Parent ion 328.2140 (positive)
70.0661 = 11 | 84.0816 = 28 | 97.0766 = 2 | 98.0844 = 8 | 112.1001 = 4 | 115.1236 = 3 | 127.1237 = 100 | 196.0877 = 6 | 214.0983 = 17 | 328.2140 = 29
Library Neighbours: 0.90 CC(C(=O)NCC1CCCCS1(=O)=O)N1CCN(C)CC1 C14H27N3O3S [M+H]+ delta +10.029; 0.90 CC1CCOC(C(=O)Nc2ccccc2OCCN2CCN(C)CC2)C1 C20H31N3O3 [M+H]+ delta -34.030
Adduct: [M+H]+
Formula: C18H25N5O
Name: 3-(4-ethylpiperazin-1-yl)-N-(1-phenyl-1H-pyrazol-3-yl)propanamide
Smiles: CCN1CCN(CCC(=O)Nc2ccn(-c3ccccc3)n2)CC1
Instrument: Bruker timsTOF Pro 2
Collision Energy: stepped 20/40/60 eV
Ccs: 187.4
